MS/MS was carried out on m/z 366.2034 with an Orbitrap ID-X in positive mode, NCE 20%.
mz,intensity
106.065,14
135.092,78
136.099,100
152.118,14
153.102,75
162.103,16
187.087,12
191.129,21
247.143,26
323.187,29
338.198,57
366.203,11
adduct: [M+H]+
formula: C19H23N7O
smiles: Cc1nnnn1C(Cc1ccccc1)C(=O)NCc1cccc(N(C)C)n1
